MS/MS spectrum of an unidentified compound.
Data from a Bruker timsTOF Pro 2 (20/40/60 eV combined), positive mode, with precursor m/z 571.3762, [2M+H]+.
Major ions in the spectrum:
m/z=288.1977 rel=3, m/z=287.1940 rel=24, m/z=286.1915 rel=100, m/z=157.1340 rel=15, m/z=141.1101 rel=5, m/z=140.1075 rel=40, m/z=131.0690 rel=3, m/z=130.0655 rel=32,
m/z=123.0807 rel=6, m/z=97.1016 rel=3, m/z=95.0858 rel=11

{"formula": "C17H23N3O", "smiles": "CC(NCC1CCC(C(N)=O)CC1)c1cccc(C#N)c1"}
